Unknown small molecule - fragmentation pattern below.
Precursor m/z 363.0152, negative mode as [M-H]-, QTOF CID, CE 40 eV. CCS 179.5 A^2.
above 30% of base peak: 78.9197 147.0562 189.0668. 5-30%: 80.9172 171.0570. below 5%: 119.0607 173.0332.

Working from [M-H]-: M = 363.0152 + 1.0073 = 364.0225 Da.
The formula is C16H14BrFN2O2 (+0.6 ppm, RDBE 10).
Proposed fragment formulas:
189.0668 C10H9N2O2-, loss of C6H4BrF
147.0562 C8H7N2O-, loss of C8H6BrFO
78.9197 Br-, loss of C16H13FN2O2; bromide
Interpreted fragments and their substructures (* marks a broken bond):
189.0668 *C(=O)Nc1ccc(NC(C)=O)c(C)c1
Structure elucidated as CC(=O)Nc1ccc(NC(=O)c2ccc(F)cc2Br)cc1C; its formula is C16H14BrFN2O2.
